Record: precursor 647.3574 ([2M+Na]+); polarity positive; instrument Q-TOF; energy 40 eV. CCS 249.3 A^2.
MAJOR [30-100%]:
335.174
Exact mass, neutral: 312.1838. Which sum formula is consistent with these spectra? C19H24N2O2. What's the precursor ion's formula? C38H48N4NaO4+.
